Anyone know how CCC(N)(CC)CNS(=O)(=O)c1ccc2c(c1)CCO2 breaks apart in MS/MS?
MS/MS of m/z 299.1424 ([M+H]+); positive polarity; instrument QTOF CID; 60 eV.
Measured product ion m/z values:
intense [over 30%]: m/z 91.055,119.050
moderate [5 to 30%]: m/z 107.049,135.044
faint [up to 5%]: m/z 77.039,84.081,147.056
